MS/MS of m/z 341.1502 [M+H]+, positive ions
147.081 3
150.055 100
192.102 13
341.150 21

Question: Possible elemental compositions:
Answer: C19H20N2O4 (+1.8 ppm), C20H16N6 (-2.1 ppm), C17H22F2N2OS (+2.4 ppm); 60 CHNOPSFCl formulas within 10 ppm
Question: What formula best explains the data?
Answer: C19H20N2O4
Question: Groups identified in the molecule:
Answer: carboxylic acid; amide; benzene ring; pyridine
Question: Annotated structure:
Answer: O=C(Cc1ccc2c(c1)CCCO2)NC(Cc1ccncc1)C(=O)O
Question: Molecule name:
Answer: 2-[2-(3,4-dihydro-2H-1-benzopyran-6-yl)acetamido]-3-(pyridin-4-yl)propanoic acid
Question: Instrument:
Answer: Bruker timsTOF Pro 2
Question: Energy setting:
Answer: 20 eV
Question: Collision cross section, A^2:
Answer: 177.5
